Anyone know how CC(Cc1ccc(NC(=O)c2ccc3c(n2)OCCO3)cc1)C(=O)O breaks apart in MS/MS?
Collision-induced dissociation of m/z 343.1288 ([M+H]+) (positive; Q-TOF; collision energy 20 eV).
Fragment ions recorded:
106.0655(168)  136.0398(120)  164.0348(999)  182.0451(220)  269.0926(116)  325.1179(166)  343.1293(494)
Ion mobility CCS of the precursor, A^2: 177.7
